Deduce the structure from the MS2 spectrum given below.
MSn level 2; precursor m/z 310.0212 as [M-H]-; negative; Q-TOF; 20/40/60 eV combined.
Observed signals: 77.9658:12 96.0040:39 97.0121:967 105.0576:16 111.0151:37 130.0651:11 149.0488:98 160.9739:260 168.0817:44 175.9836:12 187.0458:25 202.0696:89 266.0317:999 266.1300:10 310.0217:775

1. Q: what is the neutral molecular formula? C13H13NO4S2
2. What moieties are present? carboxylic acid; aniline nitrogen; sulfonamide; benzene ring; thiophene
3. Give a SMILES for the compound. Cc1ccc(S(=O)(=O)Nc2c(C)cccc2C(=O)O)s1
